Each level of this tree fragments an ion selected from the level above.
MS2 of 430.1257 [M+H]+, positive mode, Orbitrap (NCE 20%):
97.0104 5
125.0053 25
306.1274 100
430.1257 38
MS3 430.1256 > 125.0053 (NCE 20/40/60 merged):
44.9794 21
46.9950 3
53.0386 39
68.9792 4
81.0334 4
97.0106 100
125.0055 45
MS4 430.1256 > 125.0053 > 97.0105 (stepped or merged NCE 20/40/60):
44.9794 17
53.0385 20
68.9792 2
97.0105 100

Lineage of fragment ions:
C21H24N3O3S2+ -(C15H19N3O2S)-> C6H5OS+ -(CO)-> C5H5S+
{"formula": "C21H23N3O3S2", "smiles": "CC1=C(c2ccccc2)S(=O)(=O)N=C1N1CCCN(C(=O)Cc2cccs2)CC1", "name": "1-[4-(4-METHYL-1,1-DIOXIDO-5-PHENYL-3-ISOTHIAZOLYL)-1,4-DIAZEPAN-1-YL]-2-(2-THIENYL)ETHANONE"}
